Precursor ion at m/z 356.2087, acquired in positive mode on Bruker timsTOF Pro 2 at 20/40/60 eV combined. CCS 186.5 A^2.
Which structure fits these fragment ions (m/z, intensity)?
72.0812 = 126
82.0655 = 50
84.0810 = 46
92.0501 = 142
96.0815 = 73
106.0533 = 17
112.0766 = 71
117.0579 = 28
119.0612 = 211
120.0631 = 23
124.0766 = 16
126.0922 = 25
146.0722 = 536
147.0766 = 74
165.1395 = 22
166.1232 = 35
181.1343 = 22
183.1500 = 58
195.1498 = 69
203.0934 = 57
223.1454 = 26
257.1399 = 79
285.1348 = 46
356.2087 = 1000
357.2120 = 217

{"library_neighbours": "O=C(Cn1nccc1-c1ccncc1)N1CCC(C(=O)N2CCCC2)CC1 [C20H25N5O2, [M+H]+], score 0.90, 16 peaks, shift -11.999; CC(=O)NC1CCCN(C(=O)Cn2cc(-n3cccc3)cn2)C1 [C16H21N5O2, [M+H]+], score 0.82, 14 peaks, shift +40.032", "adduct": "[M+H]+", "neutral_mass": "355.2008", "formula": "C19H25N5O2", "fragments": "146.0722 C8H8N3+, 119.0612 C7H7N2+, 92.0501 C6H6N+", "groups": "amide; piperidine; pyrrolidine; pyrazole", "smiles": "O=C(Cn1cc(-n2cccc2)cn1)N1CCC(C(=O)N2CCCC2)CC1"}
